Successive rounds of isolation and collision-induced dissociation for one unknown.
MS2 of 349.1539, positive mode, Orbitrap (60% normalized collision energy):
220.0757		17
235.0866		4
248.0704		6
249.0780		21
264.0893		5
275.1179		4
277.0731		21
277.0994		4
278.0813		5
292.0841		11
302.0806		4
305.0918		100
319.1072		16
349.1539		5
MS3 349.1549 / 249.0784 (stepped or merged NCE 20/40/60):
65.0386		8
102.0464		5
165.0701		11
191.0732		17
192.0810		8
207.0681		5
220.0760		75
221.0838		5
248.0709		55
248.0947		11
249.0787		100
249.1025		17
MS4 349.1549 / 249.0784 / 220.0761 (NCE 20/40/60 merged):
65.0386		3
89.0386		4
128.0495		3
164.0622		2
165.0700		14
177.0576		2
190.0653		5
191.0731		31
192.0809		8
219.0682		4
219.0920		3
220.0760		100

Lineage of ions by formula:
C21H21N2O3+, minus C5H10NO gives C16H11NO2+, minus CHO gives C15H10NO+
ADDUCT	[M+H]+
FORMULA	C21H20N2O3
NAME	EMI56
SMILES	CCN(CC)c1cc2oc(=O)c(-c3nc4ccccc4o3)cc2cc1C
